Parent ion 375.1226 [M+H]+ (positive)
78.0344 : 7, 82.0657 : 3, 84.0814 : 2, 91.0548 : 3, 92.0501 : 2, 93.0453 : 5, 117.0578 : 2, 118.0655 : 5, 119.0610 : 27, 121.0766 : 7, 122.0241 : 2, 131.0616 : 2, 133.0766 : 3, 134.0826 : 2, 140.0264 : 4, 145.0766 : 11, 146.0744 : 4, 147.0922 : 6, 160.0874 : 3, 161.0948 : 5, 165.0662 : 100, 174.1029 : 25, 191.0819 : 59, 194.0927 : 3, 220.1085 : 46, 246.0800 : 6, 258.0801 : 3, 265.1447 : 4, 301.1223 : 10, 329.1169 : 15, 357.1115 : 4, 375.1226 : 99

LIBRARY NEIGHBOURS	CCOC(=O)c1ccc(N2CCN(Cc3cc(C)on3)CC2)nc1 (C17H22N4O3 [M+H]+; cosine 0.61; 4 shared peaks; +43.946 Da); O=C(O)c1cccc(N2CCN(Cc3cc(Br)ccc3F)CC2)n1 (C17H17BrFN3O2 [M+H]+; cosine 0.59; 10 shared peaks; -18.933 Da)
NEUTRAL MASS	374.1146
CANDIDATE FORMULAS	C18H19ClN4O3 (+2.0 ppm), C15H26Cl2F2N2S (-2.3 ppm), C14H27ClO7S (-3.4 ppm), C24H14N4O (-3.8 ppm); 132 CHNOPSFCl formulas within 10 ppm
FORMULA	C18H19ClN4O3
FRAGMENTS	220.1085 C11H14N3O2+, 191.0819 C10H11N2O2+, 174.1029 C10H12N3+, 165.0662 C8H9N2O2+, 119.0610 C7H7N2+
RDBE	11
SMILES	C1CN(c2cccc(C(=O)O)n2)CCN1CC(=O)Nc1ccc(Cl)cc1
INSTRUMENT	Bruker timsTOF Pro 2
COLLISION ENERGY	20/40/60 eV combined
CCS	192.2
